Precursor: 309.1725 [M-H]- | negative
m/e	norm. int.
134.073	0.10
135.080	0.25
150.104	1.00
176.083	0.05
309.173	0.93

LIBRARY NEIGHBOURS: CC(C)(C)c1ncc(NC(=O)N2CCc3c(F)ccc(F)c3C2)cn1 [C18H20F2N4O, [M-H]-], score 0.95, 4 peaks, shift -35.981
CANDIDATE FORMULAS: C18H22N4O (+1.3 ppm), C13H22F4N4 (+5.5 ppm), C17H26O5 (+5.7 ppm), C15H26N4OS (-9.5 ppm); 23 CHNOPSFCl formulas within 10 ppm
FORMULA: C18H22N4O
PRECURSOR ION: C18H21N4O-
FRAGMENTS: 176.083 C9H10N3O-; 150.104 C8H12N3-; 134.073 C7H8N3-
SMILES: CC(C)(C)c1ncc(NC(=O)N2CCc3ccccc3C2)cn1
INSTRUMENT: Bruker timsTOF Pro 2
COLLISION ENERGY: 20/40/60 eV combined
CCS: 186.9
